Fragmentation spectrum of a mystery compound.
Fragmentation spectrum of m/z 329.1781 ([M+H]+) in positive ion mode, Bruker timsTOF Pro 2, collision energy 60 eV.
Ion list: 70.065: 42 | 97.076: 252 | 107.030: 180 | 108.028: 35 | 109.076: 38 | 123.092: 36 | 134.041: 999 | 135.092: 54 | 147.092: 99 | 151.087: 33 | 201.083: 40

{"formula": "C18H21FN4O", "groups": "methoxy, tertiary amine, nitrile, benzene ring, pyrrolidine, imidazole, aryl fluoride", "name": "4-{[(2S,4R)-2-(4,5-dimethyl-1H-imidazol-2-yl)-4-methoxypyrrolidin-1-yl]methyl}-2-fluorobenzonitrile", "smiles": "COC1CC(c2nc(C)c(C)[nH]2)N(Cc2ccc(C#N)c(F)c2)C1"}
